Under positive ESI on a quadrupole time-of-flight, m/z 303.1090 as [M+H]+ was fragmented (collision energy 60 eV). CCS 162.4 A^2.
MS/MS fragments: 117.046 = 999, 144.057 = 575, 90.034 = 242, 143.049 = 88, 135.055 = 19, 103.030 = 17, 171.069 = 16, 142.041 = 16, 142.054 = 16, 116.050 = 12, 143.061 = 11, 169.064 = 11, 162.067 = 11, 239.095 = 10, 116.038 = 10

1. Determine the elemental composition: C14H14N4O4
2. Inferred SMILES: O=C(NC1CCOC1C(=O)O)c1cccc(-n2cccn2)n1
